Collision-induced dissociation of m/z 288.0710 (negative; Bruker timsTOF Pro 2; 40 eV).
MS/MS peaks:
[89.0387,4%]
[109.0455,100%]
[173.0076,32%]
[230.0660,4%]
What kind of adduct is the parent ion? [M-H]-
Neutral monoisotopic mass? 289.0784
Precursor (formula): C12H15FNO4S-
Which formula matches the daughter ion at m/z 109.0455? C7H6F-
Going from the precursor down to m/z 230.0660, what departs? C2H2O2
MolecularFormula: C12H16FNO4S
Structural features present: carboxylic acid; sulfonamide; benzene ring; aryl fluoride
Tentative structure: CCCN(CC(=O)O)S(=O)(=O)c1ccc(F)cc1C
